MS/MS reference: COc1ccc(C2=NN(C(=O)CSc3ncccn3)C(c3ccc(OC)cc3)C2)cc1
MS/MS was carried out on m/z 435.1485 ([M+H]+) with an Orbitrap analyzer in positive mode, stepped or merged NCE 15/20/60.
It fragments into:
<peak_list>
  <peak mz="98.0056" intensity="5.1"/>
  <peak mz="113.0164" intensity="6.3"/>
  <peak mz="125.0165" intensity="75.2"/>
  <peak mz="134.0598" intensity="2.7"/>
  <peak mz="136.0755" intensity="3.1"/>
  <peak mz="148.0754" intensity="3.1"/>
  <peak mz="150.0912" intensity="4.4"/>
  <peak mz="153.0116" intensity="100.0"/>
  <peak mz="283.1443" intensity="57.8"/>
  <peak mz="435.1486" intensity="3.4"/>
</peak_list>
